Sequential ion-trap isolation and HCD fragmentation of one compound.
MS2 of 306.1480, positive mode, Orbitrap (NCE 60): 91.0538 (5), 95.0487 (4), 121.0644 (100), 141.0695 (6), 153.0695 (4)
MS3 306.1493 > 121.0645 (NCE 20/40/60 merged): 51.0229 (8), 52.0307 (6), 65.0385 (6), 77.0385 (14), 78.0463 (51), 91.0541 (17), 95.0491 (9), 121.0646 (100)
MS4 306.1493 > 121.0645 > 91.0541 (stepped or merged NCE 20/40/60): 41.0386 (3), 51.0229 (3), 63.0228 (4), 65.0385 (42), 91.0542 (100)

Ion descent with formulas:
C20H20NO2+ -(C12H11NO)-> C8H9O+ -(CH2O)-> C7H7+
{"adduct": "[M+H]+", "formula": "C20H19NO2", "smiles": "COc1ccc(CNC(=O)Cc2cccc3ccccc23)cc1"}
